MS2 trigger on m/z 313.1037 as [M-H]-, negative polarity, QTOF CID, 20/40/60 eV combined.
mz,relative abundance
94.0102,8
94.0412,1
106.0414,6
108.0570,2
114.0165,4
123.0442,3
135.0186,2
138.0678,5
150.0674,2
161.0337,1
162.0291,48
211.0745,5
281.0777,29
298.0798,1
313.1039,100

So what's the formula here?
C12H13F3N6O
Structure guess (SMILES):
COC1CC(c2ncn[nH]2)N(c2ccc(C(F)(F)F)nn2)C1
Record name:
3-[(2S,4R)-4-methoxy-2-(1H-1,2,4-triazol-5-yl)pyrrolidin-1-yl]-6-(trifluoromethyl)pyridazine
